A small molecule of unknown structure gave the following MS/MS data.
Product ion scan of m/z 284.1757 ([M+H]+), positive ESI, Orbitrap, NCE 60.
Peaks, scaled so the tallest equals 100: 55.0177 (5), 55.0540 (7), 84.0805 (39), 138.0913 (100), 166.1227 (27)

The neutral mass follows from [M+H]+ as 284.1757 - 1.0073 = 283.1684 Da.
Filtering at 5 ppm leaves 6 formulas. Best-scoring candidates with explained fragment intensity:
C17H21N3O -0.1 ppm, 100%
C7H19F2N9O +1.3 ppm, 100%
C14H22FN3O2 -4.2 ppm, 100%
Tied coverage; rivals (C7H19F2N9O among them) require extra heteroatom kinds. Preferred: C17H21N3O, -0.1 ppm, RDBE 9.
Consistent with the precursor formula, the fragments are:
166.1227 C10H16NO+, loss of C7H6N2
138.0913 C8H12NO+, loss of C9H10N2
84.0805 C5H10N+, loss of C12H12N2O
55.0540 C4H7+, loss of C13H15N3O
55.0177 C3H3O+, loss of C14H19N3
Final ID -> O=C(C1CCC1)N1CCCC1Cn1cnc2ccccc21 | C17H21N3O
